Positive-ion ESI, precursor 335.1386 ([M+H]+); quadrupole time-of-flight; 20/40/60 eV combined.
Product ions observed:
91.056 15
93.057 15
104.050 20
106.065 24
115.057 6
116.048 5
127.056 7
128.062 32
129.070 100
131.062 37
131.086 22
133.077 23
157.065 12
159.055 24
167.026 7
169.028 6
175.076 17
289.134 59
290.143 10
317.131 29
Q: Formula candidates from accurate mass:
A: C20H18N2O3 (-1.3 ppm), C13H18N8OS (-3.3 ppm), C18H17F3N2O (+6.1 ppm); 65 CHNOPSFCl formulas within 10 ppm
Q: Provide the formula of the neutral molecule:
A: C20H18N2O3
Q: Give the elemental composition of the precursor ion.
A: C20H19N2O3+
Q: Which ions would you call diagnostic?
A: 91.056 = benzyl/tropylium
Q: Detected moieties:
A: carboxylic acid; amide; nitrile; benzene ring
Q: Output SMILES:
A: N#CCc1ccc(NC(=O)CC2(C(=O)O)Cc3ccccc3C2)cc1
